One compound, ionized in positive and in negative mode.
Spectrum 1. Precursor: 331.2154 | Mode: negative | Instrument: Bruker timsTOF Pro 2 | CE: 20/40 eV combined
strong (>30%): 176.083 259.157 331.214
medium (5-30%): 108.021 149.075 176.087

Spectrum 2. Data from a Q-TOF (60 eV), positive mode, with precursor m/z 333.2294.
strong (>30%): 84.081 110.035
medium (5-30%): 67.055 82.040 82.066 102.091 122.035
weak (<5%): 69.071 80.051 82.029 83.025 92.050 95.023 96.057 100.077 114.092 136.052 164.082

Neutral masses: 332.2227 from 331.2154 as [M-H]-; 332.2221 from 333.2294 as [M+H]+.
Question: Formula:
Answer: C18H28N4O2
Question: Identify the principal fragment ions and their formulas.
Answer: from the [M+H]+ precursor, 122.035 C5H4N3O+, 110.035 C4H4N3O+, 84.081 C5H10N+, 82.066 C5H8N+, 82.040 C3H4N3+
Question: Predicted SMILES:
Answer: CC(C1CC1)n1cc(NC(=O)N2CCCC(OCC3CC3)C2)cn1
Question: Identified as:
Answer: N-[1-(1-cyclopropylethyl)-1H-pyrazol-4-yl]-3-(cyclopropylmethoxy)piperidine-1-carboxamide
